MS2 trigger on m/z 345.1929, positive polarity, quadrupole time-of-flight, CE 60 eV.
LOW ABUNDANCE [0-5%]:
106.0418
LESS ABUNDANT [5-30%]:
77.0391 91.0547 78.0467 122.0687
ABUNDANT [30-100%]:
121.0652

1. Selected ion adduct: [M+H]+
2. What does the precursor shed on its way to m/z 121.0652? C10H16N4O2
3. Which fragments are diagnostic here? 121.0652 = methoxybenzyl, 91.0547 = benzyl/tropylium, 77.0391 = phenyl
4. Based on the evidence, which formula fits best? C18H24N4O3
5. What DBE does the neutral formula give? 9
6. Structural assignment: COc1ccc(Cn2ccc(NC(=O)N3CC(O)C(C)(C)C3)n2)cc1
